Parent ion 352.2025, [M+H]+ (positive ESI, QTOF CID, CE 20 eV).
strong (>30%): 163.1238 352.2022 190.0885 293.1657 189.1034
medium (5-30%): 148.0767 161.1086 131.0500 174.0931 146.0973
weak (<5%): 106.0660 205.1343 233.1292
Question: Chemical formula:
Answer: C21H25N3O2
Question: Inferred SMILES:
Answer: CC(=O)NC(CC(=O)N1CCN(C)c2ccccc2C1)c1ccccc1
